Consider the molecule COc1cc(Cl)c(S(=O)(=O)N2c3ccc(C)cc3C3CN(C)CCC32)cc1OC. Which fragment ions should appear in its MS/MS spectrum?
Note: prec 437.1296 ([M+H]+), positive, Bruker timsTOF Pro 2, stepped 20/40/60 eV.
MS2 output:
131.073 -- 6 (C9H9N+)
133.089 -- 11 (C9H11N+)
143.073 -- 2 (C10H9N+)
144.081 -- 13 (C10H10N+)
146.096 -- 4 (C10H12N+)
158.097 -- 24 (C11H12N+)
170.096 -- 3 (C12H12N+)
171.104 -- 4 (C12H13N+)
172.112 -- 6 (C12H14N+)
174.115 -- 2 (C11H14N2+)
187.123 -- 9 (C12H15N2+)
201.139 -- 7 (C13H17N2+)
202.147 -- 100 (C13H18N2+)
437.131 -- 81 (C21H26ClN2O4S+)
CCS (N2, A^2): 199.2
